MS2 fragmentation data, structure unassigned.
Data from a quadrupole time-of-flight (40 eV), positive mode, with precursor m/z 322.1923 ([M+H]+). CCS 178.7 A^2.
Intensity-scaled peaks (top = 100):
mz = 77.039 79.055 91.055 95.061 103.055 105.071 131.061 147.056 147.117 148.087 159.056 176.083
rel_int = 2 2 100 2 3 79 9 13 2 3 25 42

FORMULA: C20H23N3O
NAME: 2-{[(2,2-dimethyl-1-phenylpropyl)amino]methyl}-4H-pyrido[1,2-a]pyrimidin-4-one
SMILES: CC(C)(C)C(NCc1cc(=O)n2ccccc2n1)c1ccccc1
